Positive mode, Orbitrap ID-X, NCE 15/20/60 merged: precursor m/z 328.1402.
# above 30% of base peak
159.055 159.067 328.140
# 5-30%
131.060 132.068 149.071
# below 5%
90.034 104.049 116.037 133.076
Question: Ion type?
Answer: [M+H]+
Question: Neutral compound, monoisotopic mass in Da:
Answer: 327.1331
Question: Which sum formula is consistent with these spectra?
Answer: C16H17N5O3
Question: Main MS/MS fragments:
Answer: 159.055 C9H7N2O+, 132.068 C8H8N2+, 131.060 C8H7N2+
Question: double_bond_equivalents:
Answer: 11
Question: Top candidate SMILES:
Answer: CN1C(=O)NC2(CCN(C(=O)c3ccc4c(c3)ncn4C)C2)C1=O
